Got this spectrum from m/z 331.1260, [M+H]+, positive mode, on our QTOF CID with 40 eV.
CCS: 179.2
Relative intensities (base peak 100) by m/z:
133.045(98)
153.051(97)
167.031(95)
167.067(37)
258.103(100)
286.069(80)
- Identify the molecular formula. C18H16F2N2O2
- Structure, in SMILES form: NC(=O)c1cccc(NC(=O)C2(c3ccc(F)cc3F)CCC2)c1
